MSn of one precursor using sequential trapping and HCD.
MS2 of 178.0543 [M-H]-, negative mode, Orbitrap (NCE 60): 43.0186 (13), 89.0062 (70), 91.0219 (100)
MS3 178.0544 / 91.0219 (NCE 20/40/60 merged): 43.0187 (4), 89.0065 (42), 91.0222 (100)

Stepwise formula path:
C6H12NO3S-, minus C3H5NO2 gives C3H7OS-
formula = C6H13NO3S
class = Organic acids and derivatives > Carboxylic acids and derivatives > Amino acids, peptides, and analogues
smiles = NC(CSCCCO)C(=O)O
name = Fudosteine
